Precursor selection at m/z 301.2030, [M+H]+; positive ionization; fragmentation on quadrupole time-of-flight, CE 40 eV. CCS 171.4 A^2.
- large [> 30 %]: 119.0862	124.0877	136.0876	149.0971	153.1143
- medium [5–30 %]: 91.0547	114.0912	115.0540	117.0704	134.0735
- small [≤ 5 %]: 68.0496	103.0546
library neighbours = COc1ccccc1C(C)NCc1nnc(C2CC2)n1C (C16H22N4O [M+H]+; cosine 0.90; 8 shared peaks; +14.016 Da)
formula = C17H24N4O
smiles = COc1ccc(C)cc1C(C)NCc1nnc(C2CC2)n1C
name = [(5-cyclopropyl-4-methyl-4H-1,2,4-triazol-3-yl)methyl][1-(2-methoxy-5-methylphenyl)ethyl]amine
